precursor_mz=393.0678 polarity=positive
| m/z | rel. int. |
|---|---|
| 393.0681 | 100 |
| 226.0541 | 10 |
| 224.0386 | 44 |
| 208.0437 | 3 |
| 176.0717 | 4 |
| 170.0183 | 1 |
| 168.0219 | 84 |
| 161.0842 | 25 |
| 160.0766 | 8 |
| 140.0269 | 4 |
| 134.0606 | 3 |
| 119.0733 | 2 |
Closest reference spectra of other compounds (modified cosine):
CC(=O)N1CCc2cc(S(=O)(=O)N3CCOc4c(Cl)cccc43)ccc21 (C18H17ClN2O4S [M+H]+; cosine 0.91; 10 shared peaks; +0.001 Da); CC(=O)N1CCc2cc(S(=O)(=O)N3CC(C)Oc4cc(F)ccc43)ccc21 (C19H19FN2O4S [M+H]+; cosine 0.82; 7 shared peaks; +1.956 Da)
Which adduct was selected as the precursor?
[M+H]+
Which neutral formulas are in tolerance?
C18H17ClN2O4S (+2.0 ppm), C13H18Cl2N6O2S (+4.1 ppm), C24H12ClF3 (+6.5 ppm); 219 CHNOPSFCl formulas within 10 ppm
What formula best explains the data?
C18H17ClN2O4S
Which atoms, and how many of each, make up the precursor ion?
C18H18ClN2O4S+
List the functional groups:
amide, aniline nitrogen, sulfonamide, benzene ring, aryl chloride
Predicted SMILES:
CC(=O)N1CCc2cc(S(=O)(=O)N3CCOc4ccc(Cl)cc43)ccc21
Instrument:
Bruker timsTOF Pro 2
Energy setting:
20 eV
CCS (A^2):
193.1
